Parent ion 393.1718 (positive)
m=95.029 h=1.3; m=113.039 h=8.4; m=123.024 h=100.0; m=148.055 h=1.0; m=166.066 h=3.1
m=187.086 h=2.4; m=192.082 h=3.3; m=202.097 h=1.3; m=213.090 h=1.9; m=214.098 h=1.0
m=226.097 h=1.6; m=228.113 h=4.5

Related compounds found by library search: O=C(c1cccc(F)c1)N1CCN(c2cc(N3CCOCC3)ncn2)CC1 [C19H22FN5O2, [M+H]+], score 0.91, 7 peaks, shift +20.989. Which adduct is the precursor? [M+H]+. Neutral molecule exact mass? 392.1649. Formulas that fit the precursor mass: C22H29FOS2 (+0.4 ppm), C22H21FN4O2 (-0.8 ppm), C17H24F4N4S (-3.2 ppm), C18H30Cl2F4 (-3.9 ppm); 56 CHNOPSFCl formulas within 5 ppm. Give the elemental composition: C22H21FN4O2. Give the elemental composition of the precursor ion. C22H22FN4O2+. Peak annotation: 228.113 C13H14N3O+, 192.082 C11H11FNO+, 123.024 C7H4FO+. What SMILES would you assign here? c1ccc(F)cc1C(=O)N1CCN(c2ccc(-c3ccc(OC)cc3)nn2)CC1. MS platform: Orbitrap ID-X. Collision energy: NCE 60.
